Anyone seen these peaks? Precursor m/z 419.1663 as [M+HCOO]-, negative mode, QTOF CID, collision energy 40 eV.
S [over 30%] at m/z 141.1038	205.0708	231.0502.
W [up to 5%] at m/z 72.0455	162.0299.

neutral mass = 374.1678
candidate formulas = C15H21F3N6O2 (+0.8 ppm), C17H27FN2O4S (+1.4 ppm), C15H29F2O6P (+3.0 ppm), C13H26F3N4O3P (-3.6 ppm); 89 CHNOPSFCl formulas within 10 ppm
formula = C15H21F3N6O2
smiles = C1CC(C(=O)NC)CN(C(=O)NCCNc2nccc(C(F)(F)F)n2)C1
